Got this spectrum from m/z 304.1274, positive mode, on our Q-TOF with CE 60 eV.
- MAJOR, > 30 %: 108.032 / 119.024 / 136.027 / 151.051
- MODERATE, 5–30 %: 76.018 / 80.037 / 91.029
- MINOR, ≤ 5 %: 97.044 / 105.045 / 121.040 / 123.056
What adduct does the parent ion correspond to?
[M+H]+
MolecularFormula:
C13H16F3N3O2
Which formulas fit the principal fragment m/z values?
136.027 C6H4N2O2+; 119.024 C6H3N2O+; 108.032 C5H4N2O+
What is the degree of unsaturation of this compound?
6
Best-matching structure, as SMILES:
COc1ccc(NC(=O)N2CCCC(C(F)(F)F)C2)cn1
